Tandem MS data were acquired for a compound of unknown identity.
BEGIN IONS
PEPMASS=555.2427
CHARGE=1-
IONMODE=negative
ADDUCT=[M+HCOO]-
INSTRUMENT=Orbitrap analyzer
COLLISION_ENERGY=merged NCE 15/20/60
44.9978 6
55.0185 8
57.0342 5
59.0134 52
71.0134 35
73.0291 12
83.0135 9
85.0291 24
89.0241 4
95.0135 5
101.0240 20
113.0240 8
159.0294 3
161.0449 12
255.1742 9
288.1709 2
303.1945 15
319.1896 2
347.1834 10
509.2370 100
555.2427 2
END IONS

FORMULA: C26H38O10
SMILES: C=C1CCC2C(C)(COC3OC(CO)C(O)C(O)C3O)C(O)CCC2(C)C1C(=O)CC1=CCOC1=O
